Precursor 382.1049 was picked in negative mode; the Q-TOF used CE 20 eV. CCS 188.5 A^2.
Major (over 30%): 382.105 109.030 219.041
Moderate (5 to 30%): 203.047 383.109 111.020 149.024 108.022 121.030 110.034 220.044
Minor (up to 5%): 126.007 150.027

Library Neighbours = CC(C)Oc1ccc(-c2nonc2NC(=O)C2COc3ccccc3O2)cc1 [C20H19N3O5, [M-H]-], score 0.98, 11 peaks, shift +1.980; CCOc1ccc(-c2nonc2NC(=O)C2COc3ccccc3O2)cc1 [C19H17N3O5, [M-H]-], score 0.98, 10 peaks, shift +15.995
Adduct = [M-H]-
Formula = C19H17N3O6
Smiles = c1(OC)ccc(-c2nonc2NC(=O)C2COc3ccccc3O2)cc1OC
